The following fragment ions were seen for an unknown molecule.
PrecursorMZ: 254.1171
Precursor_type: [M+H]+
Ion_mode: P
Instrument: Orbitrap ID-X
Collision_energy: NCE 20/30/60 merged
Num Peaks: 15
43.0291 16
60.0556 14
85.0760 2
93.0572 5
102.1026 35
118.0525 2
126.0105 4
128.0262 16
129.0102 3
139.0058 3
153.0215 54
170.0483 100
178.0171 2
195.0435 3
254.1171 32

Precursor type [M+H]+; M(neutral) = 254.1171 - 1.0073 = 253.1098 Da.
Formula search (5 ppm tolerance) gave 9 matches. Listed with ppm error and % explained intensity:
C6H13F2N7O2 -0.2 ppm, 90%
C8H19N3O4S +0.8 ppm, 88%
C11H16ClN5 +1.6 ppm, 98%
Formula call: C11H16ClN5 | +1.6 ppm | RDBE 6
Peak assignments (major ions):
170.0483 C7H9ClN3+, loss of C4H8N2
153.0215 C7H6ClN2+, loss of C4H11N3
128.0262 C6H7ClN+, loss of C5H10N4
60.0556 CH6N3+, loss of C10H11ClN2
43.0291 CH3N2+, loss of C10H14ClN3
Fragments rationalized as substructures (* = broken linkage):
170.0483 *N=C(N)Nc1ccc(Cl)cc1
153.0215 *N=C(*)Nc1ccc(Cl)cc1
128.0262 *Nc1ccc(Cl)cc1
60.0556 *N=C(N)N*
It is chlorguanide, C11H16ClN5; SMILES string CC(C)N=C(N)N=C(N)Nc1ccc(Cl)cc1.
Because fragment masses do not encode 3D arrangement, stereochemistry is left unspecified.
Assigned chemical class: Organic nitrogen compounds > Organonitrogen compounds > Guanidines
